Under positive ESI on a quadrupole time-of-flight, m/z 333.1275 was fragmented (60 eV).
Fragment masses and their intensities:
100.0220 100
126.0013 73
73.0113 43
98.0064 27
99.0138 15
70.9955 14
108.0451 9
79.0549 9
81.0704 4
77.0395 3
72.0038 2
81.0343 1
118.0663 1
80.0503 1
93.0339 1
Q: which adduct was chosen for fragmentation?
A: [M+H]+
Q: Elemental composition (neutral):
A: C17H20N2O3S
Q: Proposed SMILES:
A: Cc1ncsc1C(=O)Nc1ccc(OC2CCCCC2O)cc1
